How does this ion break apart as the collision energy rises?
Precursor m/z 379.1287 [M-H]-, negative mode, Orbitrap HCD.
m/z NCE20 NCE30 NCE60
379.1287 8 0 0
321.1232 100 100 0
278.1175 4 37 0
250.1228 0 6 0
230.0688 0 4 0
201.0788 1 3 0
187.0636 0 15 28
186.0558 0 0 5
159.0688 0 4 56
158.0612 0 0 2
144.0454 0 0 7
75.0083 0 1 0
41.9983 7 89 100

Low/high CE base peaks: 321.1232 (C19H17N2O3-) / 41.9983 (CNO-).
- Product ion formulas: 321.1232 C19H17N2O3-, 278.1175 C18H16NO2-, 187.0636 C11H9NO2-, 41.9983 CNO-
- Formula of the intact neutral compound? C21H20N2O5
- Identify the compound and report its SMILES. c1cccc(Cn2c(CC)c(C(=O)C(N)=O)c3c(OCC(=O)O)cccc32)c1
- Give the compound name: Varespladib
